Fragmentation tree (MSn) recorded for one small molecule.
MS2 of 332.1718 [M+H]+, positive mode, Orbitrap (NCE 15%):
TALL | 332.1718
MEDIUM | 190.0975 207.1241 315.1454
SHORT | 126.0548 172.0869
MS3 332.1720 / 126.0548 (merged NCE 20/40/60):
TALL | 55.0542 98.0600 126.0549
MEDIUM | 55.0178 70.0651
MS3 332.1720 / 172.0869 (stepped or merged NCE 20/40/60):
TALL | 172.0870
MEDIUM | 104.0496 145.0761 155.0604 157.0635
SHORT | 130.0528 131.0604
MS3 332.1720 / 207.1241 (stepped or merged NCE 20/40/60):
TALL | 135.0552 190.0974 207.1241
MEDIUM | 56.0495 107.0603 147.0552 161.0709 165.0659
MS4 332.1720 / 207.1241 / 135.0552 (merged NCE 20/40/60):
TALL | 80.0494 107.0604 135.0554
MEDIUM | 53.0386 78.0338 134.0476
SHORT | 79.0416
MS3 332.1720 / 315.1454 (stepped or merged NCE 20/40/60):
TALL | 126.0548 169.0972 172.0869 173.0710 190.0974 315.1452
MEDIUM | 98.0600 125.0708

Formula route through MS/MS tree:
C16H22N5O3+, minus C10H14N4O gives C6H8NO2+
C16H22N5O3+, minus C6H12N2O3 gives C10H10N3+
C16H22N5O3+, minus C6H7NO2 gives C10H15N4O+, minus C3H8N2 gives C7H7N2O+
C16H22N5O3+, minus H3N gives C16H19N4O3+
1. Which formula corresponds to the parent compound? C16H21N5O3
2. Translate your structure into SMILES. C1CN(C(=O)C2CCNC(=O)C2)CCN1c1ncccc1C(N)=O
